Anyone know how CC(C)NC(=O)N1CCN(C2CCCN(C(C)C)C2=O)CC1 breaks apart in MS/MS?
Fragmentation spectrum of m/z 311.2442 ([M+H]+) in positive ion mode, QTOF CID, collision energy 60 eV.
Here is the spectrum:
strong (>30%): 110.085 [C6H10N2+] 112.113 [C7H14N+] 139.124 [C8H15N2+]
medium (5-30%): 70.067 [C4H8N+] 82.066 [C5H8N+] 83.062 [C4H7N2+] 84.082 [C5H10N+] 85.077 [C4H9N2+] 94.066 [C6H8N+] 96.082 [C6H10N+] 108.082 [C7H10N+] 110.097 [C7H12N+]
Collision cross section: 181.7
